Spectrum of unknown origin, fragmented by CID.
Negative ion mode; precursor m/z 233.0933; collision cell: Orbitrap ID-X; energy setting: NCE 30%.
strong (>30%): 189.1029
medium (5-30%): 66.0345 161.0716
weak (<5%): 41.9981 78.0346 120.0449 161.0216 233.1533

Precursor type [M-H]-; M(neutral) = 233.0933 + 1.0073 = 234.1006 Da.
Mass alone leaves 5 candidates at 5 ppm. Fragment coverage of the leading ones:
C12H14N2O3 +0.6 ppm, 97%
C10H16F2N2S +1.5 ppm, 8%
C7H15ClN6O +4.2 ppm, 11%
C9H15FN2O4 -4.3 ppm, 11%
C6H15N6O2P +5.0 ppm, 97%
Tied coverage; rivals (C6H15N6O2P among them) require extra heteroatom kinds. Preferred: C12H14N2O3, +0.6 ppm, RDBE 7.
Observed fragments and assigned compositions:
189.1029 C11H13N2O-, loss of carbon dioxide (CO2)
161.0716 C9H9N2O-, loss of C3H4O2
66.0345 C4H4N-, loss of C8H9NO3
41.9981 CNO-, loss of C11H13NO2; cyanate
Proposed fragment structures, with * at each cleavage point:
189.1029 *c1cccc(C(=O)NC2(C)CCC2)n1
66.0345 *NC1(*)CCC1
Structure: CC1(NC(=O)c2cccc(C(=O)O)n2)CCC1 (C12H14N2O3).
